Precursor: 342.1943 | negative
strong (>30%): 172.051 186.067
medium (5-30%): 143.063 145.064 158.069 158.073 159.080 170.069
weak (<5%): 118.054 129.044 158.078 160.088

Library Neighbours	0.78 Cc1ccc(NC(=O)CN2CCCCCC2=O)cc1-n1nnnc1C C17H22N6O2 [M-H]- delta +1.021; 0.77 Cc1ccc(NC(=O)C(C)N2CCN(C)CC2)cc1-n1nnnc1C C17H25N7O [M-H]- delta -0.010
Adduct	[M-H]-
Candidate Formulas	C18H25N5O2 (+2.2 ppm), C18H33NOS2 (+3.6 ppm), C10H29N7O4S (+4.1 ppm), C13H23F2N9 (-8.4 ppm); 28 CHNOPSFCl formulas within 10 ppm
Formula	C18H25N5O2
Fragments	158.073 C9H8N3-
Smiles	c1cc(C)c(-n2nnnc2C)cc1NC(=O)C1(CCOC)CCCC1
Instrument	Bruker timsTOF Pro 2
Collision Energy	60 eV
Ccs	188.7
